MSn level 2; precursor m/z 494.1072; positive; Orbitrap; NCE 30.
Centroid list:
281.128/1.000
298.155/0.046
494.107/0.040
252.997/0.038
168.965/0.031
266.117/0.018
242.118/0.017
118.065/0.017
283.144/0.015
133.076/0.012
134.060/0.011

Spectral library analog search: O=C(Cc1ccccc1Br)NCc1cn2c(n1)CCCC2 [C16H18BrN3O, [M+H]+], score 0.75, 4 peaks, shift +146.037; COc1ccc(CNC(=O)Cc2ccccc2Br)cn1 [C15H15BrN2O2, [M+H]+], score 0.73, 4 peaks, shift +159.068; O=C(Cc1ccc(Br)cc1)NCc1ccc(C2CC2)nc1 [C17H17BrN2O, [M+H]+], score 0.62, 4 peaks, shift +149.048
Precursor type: [M+H]+
Write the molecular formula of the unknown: C25H24BrN3O3
Formula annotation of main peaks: 298.155 C17H20N3O2+; 281.128 C17H17N2O2+; 252.997 C10H10BrN2O+
Q: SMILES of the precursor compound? COc1ccc(CC(=O)Nc2ccc(C(C)=NNC(=O)Cc3ccc(Br)cc3)cc2)cc1
Name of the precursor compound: N-(4-{N-[(4-bromophenyl)acetyl]ethanehydrazonoyl}phenyl)-2-(4-methoxyphenyl)acetamide
